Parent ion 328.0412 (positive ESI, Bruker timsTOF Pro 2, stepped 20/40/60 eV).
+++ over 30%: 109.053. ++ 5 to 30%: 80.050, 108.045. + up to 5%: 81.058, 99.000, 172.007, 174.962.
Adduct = [M+H]+
Formula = C14H14ClNO4S
Groups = phenol; aniline nitrogen; sulfonamide; benzene ring; aryl chloride
Smiles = CCOc1ccc(Cl)cc1S(=O)(=O)Nc1ccccc1O
